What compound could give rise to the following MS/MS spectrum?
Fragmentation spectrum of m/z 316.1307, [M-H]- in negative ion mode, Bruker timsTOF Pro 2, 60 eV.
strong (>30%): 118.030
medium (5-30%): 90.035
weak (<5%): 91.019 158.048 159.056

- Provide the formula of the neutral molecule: C16H19N3O4
- Structure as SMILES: C1OCCOC1C(C)NC(=O)c1cc(-c2ccc(O)cc2)n[nH]1
- What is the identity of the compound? N-[1-(1,4-dioxan-2-yl)ethyl]-3-(4-hydroxyphenyl)-1H-pyrazole-5-carboxamide
